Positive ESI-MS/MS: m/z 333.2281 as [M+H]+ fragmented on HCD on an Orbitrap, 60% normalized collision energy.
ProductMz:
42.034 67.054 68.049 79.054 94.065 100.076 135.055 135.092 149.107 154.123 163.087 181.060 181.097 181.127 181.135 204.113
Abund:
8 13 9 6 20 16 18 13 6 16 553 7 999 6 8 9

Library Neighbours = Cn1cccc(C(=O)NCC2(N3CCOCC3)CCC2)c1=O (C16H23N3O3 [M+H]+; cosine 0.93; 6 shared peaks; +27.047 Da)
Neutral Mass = 332.2212
Formula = C18H28N4O2
Fragments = 181.097 C9H13N2O2+, 163.087 C9H11N2O+
Smiles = CC1CN(C(=O)c2nn(C)c3c2CCCC3)CC1N1CCOCC1
